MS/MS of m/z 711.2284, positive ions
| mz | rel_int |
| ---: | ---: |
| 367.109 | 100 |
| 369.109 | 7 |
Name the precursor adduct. [2M+Na]+. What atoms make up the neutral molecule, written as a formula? C18H20N2O3S. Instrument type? Bruker timsTOF Pro 2. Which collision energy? stepped 20/40/60 eV. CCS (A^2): 250.9.
